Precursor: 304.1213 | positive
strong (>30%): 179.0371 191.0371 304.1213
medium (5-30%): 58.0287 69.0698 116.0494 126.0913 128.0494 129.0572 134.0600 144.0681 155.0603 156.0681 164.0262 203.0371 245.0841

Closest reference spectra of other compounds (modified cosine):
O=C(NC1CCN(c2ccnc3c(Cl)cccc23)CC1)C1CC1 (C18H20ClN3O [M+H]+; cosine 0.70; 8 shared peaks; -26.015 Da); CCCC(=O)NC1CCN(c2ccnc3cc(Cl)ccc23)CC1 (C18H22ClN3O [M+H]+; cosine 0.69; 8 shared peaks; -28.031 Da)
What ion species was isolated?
[M+H]+
Candidate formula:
C16H18ClN3O
What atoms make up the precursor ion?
C16H19ClN3O+
Detected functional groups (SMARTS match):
amide, benzene ring, pyridine, piperidine, aryl chloride
Can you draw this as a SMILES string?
n1ccc(N2CCC(C(=O)NC)CC2)c2cccc(Cl)c12
Instrument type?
Orbitrap ID-X, MSn scans merged into one pseudo-MS2
Collision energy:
merged NCE 20/40/60
